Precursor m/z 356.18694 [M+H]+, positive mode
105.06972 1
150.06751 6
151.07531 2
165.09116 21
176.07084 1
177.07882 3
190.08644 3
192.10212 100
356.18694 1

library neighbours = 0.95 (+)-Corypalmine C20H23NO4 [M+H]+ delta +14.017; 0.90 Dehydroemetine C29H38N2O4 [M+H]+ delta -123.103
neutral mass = 355.1784
candidate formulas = C15H31Cl2N3O2 (+0.9 ppm), C14H25N7O2S (+1.7 ppm), C11H23F6N5O (-2.9 ppm), C21H25NO4 (+3.7 ppm); 20 CHNOPSFCl formulas within 5 ppm
formula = C21H25NO4
fragments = 192.10212 C11H14NO2+, 177.07882 C10H11NO2+, 165.09116 C10H13O2+, 150.06751 C9H10O2+
class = Alkaloids and derivatives / Protoberberine alkaloids and derivatives
smiles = COc1cc2c(cc1OC)C1Cc3ccc(OC)c(OC)c3CN1CC2
name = Rotundine
reported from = Corydalis cava, Stephania venosa, Corydalis yanhusuo, Corydalis pallida and others
instrument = Orbitrap ID-X
collision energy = NCE 45
